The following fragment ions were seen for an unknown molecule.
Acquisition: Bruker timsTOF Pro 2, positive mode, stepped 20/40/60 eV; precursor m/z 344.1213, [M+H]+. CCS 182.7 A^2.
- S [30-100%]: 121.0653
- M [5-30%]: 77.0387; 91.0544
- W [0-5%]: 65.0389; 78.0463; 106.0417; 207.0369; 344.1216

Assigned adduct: [M+H]+. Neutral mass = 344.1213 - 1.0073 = 343.1140 Da.
Taking C18H15F2N3O2 from the 69 candidates at 10 ppm (+2.3 ppm error, RDBE 12).
Proposed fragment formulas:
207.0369 C10H5F2N2O+, loss of C8H11NO
121.0653 C8H9O+, loss of C10H7F2N3O
91.0544 C7H7+, loss of C11H9F2N3O2; benzyl/tropylium
77.0387 C6H5+, loss of C12H11F2N3O2; phenyl
Compound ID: 1-(2,6-difluorophenyl)-N-[(3-methoxyphenyl)methyl]-1H-pyrazole-3-carboxamide; molecular formula C18H15F2N3O2; SMILES O=C(NCc1cccc(OC)c1)c1ccn(-c2c(F)cccc2F)n1
